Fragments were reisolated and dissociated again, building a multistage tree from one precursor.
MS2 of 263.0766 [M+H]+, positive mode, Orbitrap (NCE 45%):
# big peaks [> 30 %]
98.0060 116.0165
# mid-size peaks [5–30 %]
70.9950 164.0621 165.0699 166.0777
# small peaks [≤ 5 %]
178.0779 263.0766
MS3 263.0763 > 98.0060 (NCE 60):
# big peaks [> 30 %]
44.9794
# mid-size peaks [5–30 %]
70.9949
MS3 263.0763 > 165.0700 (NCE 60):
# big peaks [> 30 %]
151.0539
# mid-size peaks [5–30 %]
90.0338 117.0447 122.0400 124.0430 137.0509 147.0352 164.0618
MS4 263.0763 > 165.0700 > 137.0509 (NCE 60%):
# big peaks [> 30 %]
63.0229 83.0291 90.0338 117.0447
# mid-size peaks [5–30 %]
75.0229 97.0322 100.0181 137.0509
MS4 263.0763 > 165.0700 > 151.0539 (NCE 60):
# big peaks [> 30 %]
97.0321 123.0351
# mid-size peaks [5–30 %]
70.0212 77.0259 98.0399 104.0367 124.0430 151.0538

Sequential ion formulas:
C12H12FN4S+ -(C8H8FN3)-> C4H4NS+
C12H12FN4S+ -(C4H4NS)-> C8H8FN3+ -(CH2N)-> C7H6FN2+
C12H12FN4S+ -(C4H4NS)-> C8H8FN3+ -(CH2)-> C7H6FN3+
1. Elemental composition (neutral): C12H11FN4S
2. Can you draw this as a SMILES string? Cn1c(NCc2cscn2)nc2c(F)cccc21
3. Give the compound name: 4-fluoro-1-methyl-N-[(1,3-thiazol-4-yl)methyl]-1H-1,3-benzodiazol-2-amine
